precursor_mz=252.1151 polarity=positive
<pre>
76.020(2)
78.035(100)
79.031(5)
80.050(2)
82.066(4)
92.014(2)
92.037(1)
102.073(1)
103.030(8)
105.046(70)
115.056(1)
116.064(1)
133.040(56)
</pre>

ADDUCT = [M+H]+
CANDIDATE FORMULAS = C14H18ClNO (+0.5 ppm), C12H14FN3O2 (+3.3 ppm), C11H19ClFNO2 (-4.0 ppm), C7H15ClFN7 (+6.7 ppm), C7H14F5N3O (+8.4 ppm); 10 CHNOPSFCl formulas within 10 ppm
FORMULA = C12H14FN3O2
FRAGMENTS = 82.066 C5H8N+
SMILES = c1c(C#N)cn(C)c1C(=O)N1CC(F)CC1CO
INSTRUMENT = Bruker timsTOF Pro 2
COLLISION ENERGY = 60 eV
CCS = 159.4
